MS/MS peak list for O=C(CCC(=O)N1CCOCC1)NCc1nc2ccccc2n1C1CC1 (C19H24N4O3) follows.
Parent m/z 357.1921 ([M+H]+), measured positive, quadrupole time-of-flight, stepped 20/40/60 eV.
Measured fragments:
minor (≤ 5 %) | 143.0609 188.1189
moderate (5–30 %) | 142.0867 270.1237 114.0551 156.0687 169.0766 70.0287 88.0756
major (> 30 %) | 170.0818 357.1926 171.0917
CCS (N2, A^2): 183.1
